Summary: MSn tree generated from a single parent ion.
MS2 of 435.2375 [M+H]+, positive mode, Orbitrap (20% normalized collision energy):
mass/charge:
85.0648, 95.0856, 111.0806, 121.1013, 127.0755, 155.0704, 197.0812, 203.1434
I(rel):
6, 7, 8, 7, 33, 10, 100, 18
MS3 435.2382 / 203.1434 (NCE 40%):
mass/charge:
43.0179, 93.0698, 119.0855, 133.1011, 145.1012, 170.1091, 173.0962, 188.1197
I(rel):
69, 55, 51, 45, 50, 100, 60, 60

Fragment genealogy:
C24H35O7+, minus C10H16O6 gives C14H19O+
Write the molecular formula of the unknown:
C24H34O7
Structure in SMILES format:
COc1c(C)c(C(C)(O)C(O)C(C)=CC(C)=CC2(C)OC(C)C3(C)OC23)oc(=O)c1C
Compound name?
Verrucosidinol
Source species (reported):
Penicillium aurantiogriseum
